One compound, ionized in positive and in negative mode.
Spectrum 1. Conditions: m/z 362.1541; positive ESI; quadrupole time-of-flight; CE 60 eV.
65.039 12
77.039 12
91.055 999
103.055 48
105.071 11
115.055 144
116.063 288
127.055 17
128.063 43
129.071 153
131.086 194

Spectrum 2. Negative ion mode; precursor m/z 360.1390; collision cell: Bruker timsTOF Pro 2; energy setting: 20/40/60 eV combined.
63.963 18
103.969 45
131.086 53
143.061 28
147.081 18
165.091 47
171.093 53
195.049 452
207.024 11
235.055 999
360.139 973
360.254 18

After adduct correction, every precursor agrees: 361.1468 from 362.1541 as [M+H]+, 361.1463 from 360.1390 as [M-H]-.
FORMULA	C18H23N3O3S
FRAGMENTS	from the [M-H]- precursor, 195.049 C10H11O2S-; 131.086 C10H11-
SMILES	O=S(=O)(Nc1nnc(CC2CCCC2)o1)c1ccc2c(c1)CCCC2
